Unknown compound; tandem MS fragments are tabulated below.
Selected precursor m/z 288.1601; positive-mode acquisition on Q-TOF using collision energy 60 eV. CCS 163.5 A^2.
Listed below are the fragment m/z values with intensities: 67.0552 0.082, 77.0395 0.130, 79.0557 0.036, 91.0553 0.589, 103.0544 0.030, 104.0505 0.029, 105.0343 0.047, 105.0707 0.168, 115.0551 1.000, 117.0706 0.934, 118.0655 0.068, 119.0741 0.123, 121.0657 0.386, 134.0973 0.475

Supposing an [M+H]+ ion, M works out to 288.1601 - 1.0073 = 287.1528 Da.
10 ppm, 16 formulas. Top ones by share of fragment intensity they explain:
C10H21N7OS 0.0 ppm, 74%
C17H21NO3 +2.4 ppm, 98%
C15H18FN5 -6.3 ppm, 89%
C10H18FN7O2 +7.7 ppm, 76%
The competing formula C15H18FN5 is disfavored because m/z 121.0657, explained by C17H21NO3 as C8H9O+, is not a subformula ion of it.
Preferred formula C17H21NO3 -- +2.4 ppm, RDBE 8, strongest fragment support.
Peak-by-peak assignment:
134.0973 C9H12N+, loss of C8H10O3
121.0657 C8H9O+, loss of C9H13NO2
117.0706 C9H9+, loss of C8H13NO3
115.0551 C9H7+, loss of C8H15NO3
105.0707 C8H9+, loss of C9H13NO3
Proposed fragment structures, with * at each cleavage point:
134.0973 *NCC(*)(C)c1ccccc1
117.0706 *CC(*)(C)c1ccccc1
115.0551 *CC(*)(C)c1ccccc1
105.0707 *C(*)(C)c1ccccc1
Annotation: COC(=O)C(C)(CNC(=O)C1CC=CC1)c1ccccc1, C17H21NO3
